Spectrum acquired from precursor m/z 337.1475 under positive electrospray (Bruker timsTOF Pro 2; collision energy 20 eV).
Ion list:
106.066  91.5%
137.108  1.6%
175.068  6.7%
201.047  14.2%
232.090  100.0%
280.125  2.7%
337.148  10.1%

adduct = [M+H]+
formula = C16H18F2N4O2
smiles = O=C(Nc1cccc(OCC(F)F)n1)N(C)C(C)c1cccnc1
name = 3-[6-(2,2-difluoroethoxy)pyridin-2-yl]-1-methyl-1-[1-(pyridin-3-yl)ethyl]urea
